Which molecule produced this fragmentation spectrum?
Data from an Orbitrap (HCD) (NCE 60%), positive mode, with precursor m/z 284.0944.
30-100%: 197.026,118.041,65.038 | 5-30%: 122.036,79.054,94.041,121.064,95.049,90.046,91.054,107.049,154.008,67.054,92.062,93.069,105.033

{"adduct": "[M+H]+", "formula": "C13H17NO4S", "smiles": "Cc1ccc(C(=O)NC2CCOC2)cc1S(C)(=O)=O"}
